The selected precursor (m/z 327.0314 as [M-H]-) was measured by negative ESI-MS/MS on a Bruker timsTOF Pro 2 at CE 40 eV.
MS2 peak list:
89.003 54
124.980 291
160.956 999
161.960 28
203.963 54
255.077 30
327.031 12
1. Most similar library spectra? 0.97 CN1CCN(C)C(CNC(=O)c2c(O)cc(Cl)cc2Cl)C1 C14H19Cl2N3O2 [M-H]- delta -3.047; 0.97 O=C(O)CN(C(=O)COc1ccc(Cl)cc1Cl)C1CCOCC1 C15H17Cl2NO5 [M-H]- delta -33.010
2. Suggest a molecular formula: C14H14Cl2N2O3
3. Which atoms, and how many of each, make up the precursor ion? C14H13Cl2N2O3-
4. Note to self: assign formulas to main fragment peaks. 255.077 C14H11N2O3-, 203.963 C7H4Cl2NO2-, 160.956 C6H3Cl2O-, 124.980 C6H2ClO-, 89.003 C6HO-
5. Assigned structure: O=C(NC1CC(=O)N(C2CC2)C1)c1c(O)cc(Cl)cc1Cl
